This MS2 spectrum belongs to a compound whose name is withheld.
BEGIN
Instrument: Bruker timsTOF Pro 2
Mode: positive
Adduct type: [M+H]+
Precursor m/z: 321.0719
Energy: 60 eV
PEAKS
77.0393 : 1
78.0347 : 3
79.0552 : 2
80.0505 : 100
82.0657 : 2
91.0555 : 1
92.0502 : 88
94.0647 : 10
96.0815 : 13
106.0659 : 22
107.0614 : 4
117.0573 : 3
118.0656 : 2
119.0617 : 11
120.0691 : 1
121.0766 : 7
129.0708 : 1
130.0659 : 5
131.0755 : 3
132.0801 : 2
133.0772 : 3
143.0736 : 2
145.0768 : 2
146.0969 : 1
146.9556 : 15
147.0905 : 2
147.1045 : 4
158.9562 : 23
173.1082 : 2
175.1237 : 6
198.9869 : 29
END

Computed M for [M+H]+: 321.0719 - 1.0073 = 320.0646
The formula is C14H17BrN4 (+3.0 ppm, RDBE 8).
The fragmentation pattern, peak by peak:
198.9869 C7H8BrN2+, loss of C7H10N2
158.9562 C4H4BrN2+, loss of C10H14N2
146.9556 C3H4BrN2+, loss of C11H14N2
106.0659 C7H8N+, loss of C7H10BrN3
96.0815 C6H10N+, loss of C8H8BrN3
92.0502 C6H6N+, loss of C8H12BrN3
80.0505 C5H6N+, loss of C9H12BrN3
Portions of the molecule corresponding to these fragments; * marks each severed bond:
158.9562 *C(*)n1cc(Br)cn1
146.9556 *n1cc(Br)cn1
96.0815 *CN1CCC(*)CC1
92.0502 *Cc1ccncc1
The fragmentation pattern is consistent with c1(CN2CCC(n3cc(Br)cn3)CC2)ccncc1, formula C14H17BrN4.
